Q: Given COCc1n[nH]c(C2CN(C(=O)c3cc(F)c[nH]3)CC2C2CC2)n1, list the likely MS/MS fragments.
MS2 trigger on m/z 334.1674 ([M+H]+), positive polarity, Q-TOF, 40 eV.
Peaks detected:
strong (>30%): 133.0769 134.0836 162.1034 163.1236 191.1299 223.1562
medium (5-30%): 110.0968 [C7H12N+] 112.0195 [C5H3FNO+] 122.0966 [C8H12N+] 160.0877 194.1298 217.1098
